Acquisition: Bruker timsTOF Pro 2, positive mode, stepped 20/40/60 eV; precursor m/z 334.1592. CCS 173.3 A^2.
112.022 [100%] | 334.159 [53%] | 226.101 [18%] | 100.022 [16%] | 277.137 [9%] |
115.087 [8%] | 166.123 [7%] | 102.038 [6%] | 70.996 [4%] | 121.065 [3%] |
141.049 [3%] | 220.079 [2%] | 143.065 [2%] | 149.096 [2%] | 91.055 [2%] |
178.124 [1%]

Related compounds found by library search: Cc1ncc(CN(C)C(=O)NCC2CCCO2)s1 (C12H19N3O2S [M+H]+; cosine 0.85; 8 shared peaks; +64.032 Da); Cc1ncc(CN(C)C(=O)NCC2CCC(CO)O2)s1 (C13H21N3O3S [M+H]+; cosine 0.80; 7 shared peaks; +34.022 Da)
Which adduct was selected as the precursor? [M+H]+
Best-fit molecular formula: C17H23N3O2S
MS2 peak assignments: 226.101 C10H16N3OS+; 112.022 C5H6NS+; 100.022 C4H6NS+
The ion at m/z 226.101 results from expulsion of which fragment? C7H8O
Any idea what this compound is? 3-methyl-3-[(2-methyl-1,3-thiazol-5-yl)methyl]-1-[1-(4-methylphenoxy)propan-2-yl]urea
SMILES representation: n1cc(CN(C)C(=O)NC(C)COc2ccc(C)cc2)sc1C
